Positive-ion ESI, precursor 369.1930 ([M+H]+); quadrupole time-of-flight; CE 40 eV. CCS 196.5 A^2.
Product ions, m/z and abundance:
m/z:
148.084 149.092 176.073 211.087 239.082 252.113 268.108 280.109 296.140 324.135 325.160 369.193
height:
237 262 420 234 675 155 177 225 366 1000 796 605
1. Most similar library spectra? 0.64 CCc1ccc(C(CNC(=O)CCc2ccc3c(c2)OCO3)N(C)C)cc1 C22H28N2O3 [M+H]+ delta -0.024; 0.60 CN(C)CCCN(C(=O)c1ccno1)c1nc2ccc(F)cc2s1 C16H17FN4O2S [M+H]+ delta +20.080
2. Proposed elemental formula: C20H24N4O3
3. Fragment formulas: 324.135 C18H18N3O3+, 296.140 C17H18N3O2+, 239.082 C14H11N2O2+, 211.087 C13H11N2O+, 176.073 C10H10NO2+
4. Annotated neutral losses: C2H7N (dimethylamine or ethylamine) to 324.135
5. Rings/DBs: 11
6. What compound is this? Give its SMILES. Cc1nc(N2CCOCC2)ccc1NC(=O)c1cccc(C(=O)N(C)C)c1
